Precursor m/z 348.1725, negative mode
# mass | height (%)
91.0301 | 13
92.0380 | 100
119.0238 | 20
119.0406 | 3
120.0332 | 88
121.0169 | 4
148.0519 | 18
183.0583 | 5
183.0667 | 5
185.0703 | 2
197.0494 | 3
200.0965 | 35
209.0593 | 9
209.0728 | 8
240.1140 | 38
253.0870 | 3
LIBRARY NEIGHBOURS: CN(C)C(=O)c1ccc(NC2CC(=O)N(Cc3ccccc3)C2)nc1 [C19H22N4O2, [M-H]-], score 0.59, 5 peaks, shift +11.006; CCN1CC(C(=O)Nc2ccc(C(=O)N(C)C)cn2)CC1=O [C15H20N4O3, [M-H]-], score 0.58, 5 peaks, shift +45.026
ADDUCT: [M-H]-
NEUTRAL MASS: 349.1790
FORMULA: C21H23N3O2
SMILES: CN(Cc1ccccc1)C(=O)c1ccc(NC(=O)C2(C)C=CCC2)nc1
INSTRUMENT: Bruker timsTOF Pro 2
COLLISION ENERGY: 60 eV
CCS: 197.6
